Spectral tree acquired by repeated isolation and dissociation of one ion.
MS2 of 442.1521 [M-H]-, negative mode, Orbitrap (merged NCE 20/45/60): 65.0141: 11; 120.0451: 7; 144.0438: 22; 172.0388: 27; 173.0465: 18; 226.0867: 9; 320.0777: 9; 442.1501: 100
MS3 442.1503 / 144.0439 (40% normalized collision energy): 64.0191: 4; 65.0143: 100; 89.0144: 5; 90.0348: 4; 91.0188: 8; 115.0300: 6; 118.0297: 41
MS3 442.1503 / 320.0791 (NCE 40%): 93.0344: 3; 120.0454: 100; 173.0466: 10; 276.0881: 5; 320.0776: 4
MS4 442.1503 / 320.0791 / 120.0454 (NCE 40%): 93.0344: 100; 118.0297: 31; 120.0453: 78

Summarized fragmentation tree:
C24H20N5O4-, minus C17H16NO4 gives C7H4N4-
C24H20N5O4-, minus C8H10O gives C16H10N5O3-
1. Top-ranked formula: C24H21N5O4
2. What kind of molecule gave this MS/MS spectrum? Diphenylmethanes
3. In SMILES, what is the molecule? COc1ccc(C(NC(=O)c2cnc(-c3cccnn3)[nH]c2=O)c2ccc(OC)cc2)cc1
